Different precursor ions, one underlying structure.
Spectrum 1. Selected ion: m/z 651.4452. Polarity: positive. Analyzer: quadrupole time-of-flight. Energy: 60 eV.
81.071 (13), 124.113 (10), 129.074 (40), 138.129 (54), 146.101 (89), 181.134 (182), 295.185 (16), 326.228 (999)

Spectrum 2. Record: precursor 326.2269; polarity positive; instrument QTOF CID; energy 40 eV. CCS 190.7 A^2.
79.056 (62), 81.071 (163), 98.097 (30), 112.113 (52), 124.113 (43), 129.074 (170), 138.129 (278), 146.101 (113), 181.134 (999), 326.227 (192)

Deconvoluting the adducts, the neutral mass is 325.2190 from 651.4452 as [2M+H]+, 325.2196 from 326.2269 as [M+H]+.
formula	C17H31N3OS
fragments	from the [M+H]+ precursor, 181.134 C10H17N2O+; 146.101 C7H16NS+; 138.129 C9H16N+; 129.074 C7H13S+; 81.071 C6H9+
smiles	CSC1CCCCC1NC(=O)NC1CC2CCCC(C1)N2C
